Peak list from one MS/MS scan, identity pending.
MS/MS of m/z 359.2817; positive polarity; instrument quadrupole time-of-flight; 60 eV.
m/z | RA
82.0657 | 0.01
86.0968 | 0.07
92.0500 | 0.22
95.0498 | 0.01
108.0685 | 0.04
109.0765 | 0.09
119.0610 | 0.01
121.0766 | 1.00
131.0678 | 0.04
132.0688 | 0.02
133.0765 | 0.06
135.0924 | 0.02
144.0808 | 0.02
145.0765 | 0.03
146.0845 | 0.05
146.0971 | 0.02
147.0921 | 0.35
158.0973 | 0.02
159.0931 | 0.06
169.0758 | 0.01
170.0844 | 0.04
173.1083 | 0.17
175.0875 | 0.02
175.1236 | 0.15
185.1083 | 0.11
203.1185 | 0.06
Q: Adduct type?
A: [M+H]+
Q: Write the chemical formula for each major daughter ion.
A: 147.0921 C9H11N2+, 121.0766 C7H9N2+, 92.0500 C6H6N+
Q: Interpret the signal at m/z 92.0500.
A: C6H6N+
Q: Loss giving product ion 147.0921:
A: C12H24N2O
Q: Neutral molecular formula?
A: C21H34N4O
Q: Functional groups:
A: amide, tertiary amine, aniline nitrogen, pyridine, piperidine, pyrrolidine
Q: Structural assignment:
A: c1(C)ccc(N2CCC(C(=O)N3CCC(CN(CC)CC)C3)CC2)nc1
